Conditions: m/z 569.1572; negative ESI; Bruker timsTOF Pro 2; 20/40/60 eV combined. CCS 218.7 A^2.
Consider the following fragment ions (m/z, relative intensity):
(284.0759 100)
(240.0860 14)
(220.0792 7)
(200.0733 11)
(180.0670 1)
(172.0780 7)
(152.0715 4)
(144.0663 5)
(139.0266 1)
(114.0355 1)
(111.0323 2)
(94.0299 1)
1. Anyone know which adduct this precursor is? [2M-H]-
2. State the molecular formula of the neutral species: C10H14F3NO5
3. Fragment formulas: 240.0860 C9H13F3NO3-, 220.0792 C9H12F2NO3-, 200.0733 C9H11FNO3-, 152.0715 C8H10NO2-, 144.0663 C6H10NO3-
4. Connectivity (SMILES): O=C(O)CC1COCCN1C(=O)COCC(F)(F)F
